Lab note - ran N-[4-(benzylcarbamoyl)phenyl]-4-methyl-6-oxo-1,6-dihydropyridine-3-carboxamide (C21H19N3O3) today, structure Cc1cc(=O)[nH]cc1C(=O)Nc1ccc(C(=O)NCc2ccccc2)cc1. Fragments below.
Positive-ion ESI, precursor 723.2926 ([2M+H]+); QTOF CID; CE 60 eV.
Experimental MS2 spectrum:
255.0774 (100), 120.0449 (58), 136.0398 (9), 91.0549 (4), 254.0963 (3), 136.0494 (3)
CCS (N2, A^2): 266.2
